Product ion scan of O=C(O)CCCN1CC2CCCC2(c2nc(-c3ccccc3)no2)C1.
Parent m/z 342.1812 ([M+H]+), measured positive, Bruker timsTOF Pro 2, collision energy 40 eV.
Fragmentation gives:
m/z (Th)	int	label
110.0969	100	C7H12N+
224.1287	69
196.1337	67	C11H18NO2+
87.0443	31	C4H7O2+
81.0702	22	C6H9+
178.1234	22	C11H16NO+
98.0608	18	C5H8NO+
93.0704	13	C7H9+
109.0650	10
79.0547	9	C6H7+
116.0711	7	C5H10NO2+
138.0919	4	C8H12NO+
95.0858	4	C7H11+
150.1282	4	C10H16N+
147.0561	4	C8H7N2O+
91.0542	4	C7H7+
122.0977	3	C8H12N+
140.1074	3	C8H14NO+
